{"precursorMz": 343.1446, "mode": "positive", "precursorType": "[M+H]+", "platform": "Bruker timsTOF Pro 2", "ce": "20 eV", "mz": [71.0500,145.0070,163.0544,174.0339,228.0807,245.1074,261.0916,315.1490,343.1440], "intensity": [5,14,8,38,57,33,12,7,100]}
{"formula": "C14H22N4O4S", "groups": "amide; sulfonamide; piperidine; pyrazole", "smiles": "Cn1cc(S(=O)(=O)N2CCC(NC(=O)C3CCCO3)CC2)cn1"}
